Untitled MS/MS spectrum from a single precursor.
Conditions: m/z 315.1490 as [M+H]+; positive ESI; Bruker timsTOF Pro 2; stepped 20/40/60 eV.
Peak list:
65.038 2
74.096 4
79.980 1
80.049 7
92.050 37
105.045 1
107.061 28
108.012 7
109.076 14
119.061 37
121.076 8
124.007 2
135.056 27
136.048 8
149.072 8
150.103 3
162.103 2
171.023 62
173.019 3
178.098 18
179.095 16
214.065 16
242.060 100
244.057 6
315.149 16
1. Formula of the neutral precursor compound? C13H22N4O3S
2. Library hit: 2-[(diethylsulfamoyl)(methyl)amino]-N-(5-methylpyridin-2-yl)acetamide
3. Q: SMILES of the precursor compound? CCN(CC)S(=O)(=O)N(C)CC(=O)Nc1ccc(C)cn1
